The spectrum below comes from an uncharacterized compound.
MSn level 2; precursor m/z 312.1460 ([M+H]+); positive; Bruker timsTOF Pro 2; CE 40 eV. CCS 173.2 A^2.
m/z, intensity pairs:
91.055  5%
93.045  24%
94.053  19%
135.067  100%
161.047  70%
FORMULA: C16H17N5O2
SMILES: O=C(Nc1nnc2ccccn12)NC(CO)Cc1ccccc1
NAME: 1-[(2S)-1-hydroxy-3-phenylpropan-2-yl]-3-{[1,2,4]triazolo[4,3-a]pyridin-3-yl}urea
